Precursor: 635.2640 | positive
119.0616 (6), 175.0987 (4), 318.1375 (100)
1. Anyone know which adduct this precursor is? [2M+H]+
2. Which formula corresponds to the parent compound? C18H15N5O
3. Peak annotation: 318.1375 C18H16N5O+; 175.0987 C9H11N4+
4. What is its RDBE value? 14
5. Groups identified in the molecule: amide, nitrile, benzene ring
6. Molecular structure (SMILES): c1(-c2n[nH]c(C)n2)cccc(NC(=O)Cc2ccc(C#N)cc2)c1
7. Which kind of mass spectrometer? Bruker timsTOF Pro 2
8. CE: 60 eV
9. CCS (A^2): 287.5
